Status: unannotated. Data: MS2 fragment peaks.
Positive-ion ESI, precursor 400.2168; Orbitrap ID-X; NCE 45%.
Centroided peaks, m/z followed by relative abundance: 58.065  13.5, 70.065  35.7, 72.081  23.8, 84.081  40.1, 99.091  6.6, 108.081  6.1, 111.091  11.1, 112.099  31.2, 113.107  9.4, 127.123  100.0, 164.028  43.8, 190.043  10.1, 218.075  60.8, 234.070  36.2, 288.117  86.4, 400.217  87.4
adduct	[M+H]+
neutral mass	399.2093
precursor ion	C21H30N5OS+
fragments	288.117 C15H18N3OS+; 218.075 C11H12N3S+; 127.123 C7H15N2+
diagnostic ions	84.081 = tetrahydropyridinium (piperidine type)
formula	C21H29N5OS
rdbe	10
groups	tertiary amine, pyridine, piperidine, piperazine, thiazole, alkyne
smiles	CCN1CCN(CC#CCOC2CCN(c3nc4cnccc4s3)CC2)CC1
